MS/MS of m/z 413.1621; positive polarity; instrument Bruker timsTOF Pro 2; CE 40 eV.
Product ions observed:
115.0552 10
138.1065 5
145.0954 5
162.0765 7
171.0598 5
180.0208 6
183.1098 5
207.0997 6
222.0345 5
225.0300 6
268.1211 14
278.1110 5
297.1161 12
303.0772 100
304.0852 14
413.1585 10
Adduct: [M+Na]+
Candidate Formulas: C13H25F3N4O6 (+0.7 ppm), C19H26N4O3S (+0.8 ppm), C11H22F4N8O3 (-5.7 ppm), C10H25F2N8O4P (+6.2 ppm), C23H28ClFO2 (-8.5 ppm); 106 CHNOPSFCl formulas within 10 ppm
Formula: C19H26N4O3S
Smiles: Cc1nn(CCC(=O)N2CCN(S(=O)(=O)c3ccccc3)CC2)c(C)c1C
